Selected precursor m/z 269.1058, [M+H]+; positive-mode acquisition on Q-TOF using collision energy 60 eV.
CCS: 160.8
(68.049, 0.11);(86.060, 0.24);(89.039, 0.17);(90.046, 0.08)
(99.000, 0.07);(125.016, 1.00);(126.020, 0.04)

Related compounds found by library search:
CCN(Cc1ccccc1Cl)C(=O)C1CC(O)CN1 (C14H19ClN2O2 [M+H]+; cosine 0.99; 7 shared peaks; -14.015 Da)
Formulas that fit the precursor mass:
C10H18ClFN2O3 (-1.8 ppm), C13H17ClN2O2 (+2.5 ppm), C11H16N4O2S (-3.3 ppm); 23 CHNOPSFCl formulas within 10 ppm
Which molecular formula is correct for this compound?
C13H17ClN2O2
Formula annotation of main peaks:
125.016 C7H6Cl+, 90.046 C7H6+, 89.039 C7H5+, 86.060 C4H8NO+, 68.049 C4H6N+
Structure, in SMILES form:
CN(Cc1ccccc1Cl)C(=O)C1CC(O)CN1
